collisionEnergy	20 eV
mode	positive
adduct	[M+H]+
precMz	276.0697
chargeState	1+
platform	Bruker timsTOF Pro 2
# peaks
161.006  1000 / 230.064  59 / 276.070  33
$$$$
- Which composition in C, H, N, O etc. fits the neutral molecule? C14H13NO3S
- Determine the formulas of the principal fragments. 230.064 C13H12NOS+, 161.006 C9H5OS+
- What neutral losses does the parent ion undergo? CH2O2 (formic acid (or H2O + CO)) to 230.064
- SMILES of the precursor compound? O=C(O)C1CCCN1C(=O)c1cc2ccccc2s1
